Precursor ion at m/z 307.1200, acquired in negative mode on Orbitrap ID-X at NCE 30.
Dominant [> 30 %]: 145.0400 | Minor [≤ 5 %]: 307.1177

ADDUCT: [M-H]-
NEUTRAL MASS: 308.1273
PRECURSOR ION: C17H15N4O2-
FRAGMENTS: 145.0400 C8H5N2O-
FORMULA: C17H16N4O2
RDBE: 12
GROUPS: amide; benzene ring; pyridine; pyrimidine
SMILES: O=C(NCCCn1cnc2ccccc2c1=O)c1ccncc1
